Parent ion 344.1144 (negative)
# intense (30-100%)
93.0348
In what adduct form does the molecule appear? [M-H]-
Formula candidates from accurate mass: C18H19NO6 (+1.3 ppm), C16H21F2NO3S (+1.9 ppm), C9H18F3N7O2S (+6.4 ppm); 67 CHNOPSFCl formulas within 10 ppm
Based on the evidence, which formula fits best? C18H19NO6
Write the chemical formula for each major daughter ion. 93.0348 C6H5O-
Known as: 4-[5-methyl-4-(phenoxymethyl)furan-2-carbonyl]morpholine-3-carboxylic acid
Predicted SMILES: Cc1oc(C(=O)N2CCOCC2C(=O)O)cc1COc1ccccc1
Instrument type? Bruker timsTOF Pro 2
Energy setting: 60 eV
CCS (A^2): 181.7
